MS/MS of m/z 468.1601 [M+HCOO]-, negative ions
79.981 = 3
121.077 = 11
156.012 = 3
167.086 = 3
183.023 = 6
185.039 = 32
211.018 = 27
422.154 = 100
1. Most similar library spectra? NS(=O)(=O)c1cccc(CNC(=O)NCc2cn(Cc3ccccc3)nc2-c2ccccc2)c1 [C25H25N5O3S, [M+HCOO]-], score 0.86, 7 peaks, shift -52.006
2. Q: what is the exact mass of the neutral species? 423.1617
3. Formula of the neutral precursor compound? C23H25N3O3S
4. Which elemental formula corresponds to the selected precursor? C24H26N3O5S-
5. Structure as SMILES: NS(=O)(=O)c1cccc(CNC(=O)NCCC(c2ccccc2)c2ccccc2)c1
6. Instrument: Bruker timsTOF Pro 2
7. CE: stepped 20/40/60 eV
8. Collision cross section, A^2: 206.4
